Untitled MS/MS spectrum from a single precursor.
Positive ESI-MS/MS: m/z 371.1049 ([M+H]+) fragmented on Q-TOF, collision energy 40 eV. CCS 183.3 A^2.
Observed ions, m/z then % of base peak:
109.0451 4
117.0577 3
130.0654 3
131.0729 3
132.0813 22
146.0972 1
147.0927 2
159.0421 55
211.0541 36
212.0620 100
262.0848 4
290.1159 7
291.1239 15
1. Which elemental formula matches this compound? C17H17F3N2O2S
2. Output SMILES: NS(=O)(=O)c1ccc2c(c1)N(Cc1ccc(C(F)(F)F)cc1)CCC2
